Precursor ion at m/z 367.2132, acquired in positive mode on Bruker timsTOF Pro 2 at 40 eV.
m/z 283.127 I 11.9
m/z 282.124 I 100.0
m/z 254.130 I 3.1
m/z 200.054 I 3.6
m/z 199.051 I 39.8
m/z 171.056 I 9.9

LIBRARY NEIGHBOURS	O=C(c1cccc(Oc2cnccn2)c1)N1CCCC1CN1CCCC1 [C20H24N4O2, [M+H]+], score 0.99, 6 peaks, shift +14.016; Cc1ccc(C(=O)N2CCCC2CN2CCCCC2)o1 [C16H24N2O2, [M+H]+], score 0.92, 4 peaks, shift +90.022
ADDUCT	[M+H]+
FORMULA	C21H26N4O2
FRAGMENTS	282.124 C16H16N3O2+, 254.130 C15H16N3O+, 199.051 C11H7N2O2+, 171.056 C10H7N2O+
NEUTRAL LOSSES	C5H11N (piperidine) to 282.124
SMILES	O=C(c1cccc(Oc2cnccn2)c1)N1CCCC1CN1CCCCC1
NAME	2-(3-{2-[(piperidin-1-yl)methyl]pyrrolidine-1-carbonyl}phenoxy)pyrazine
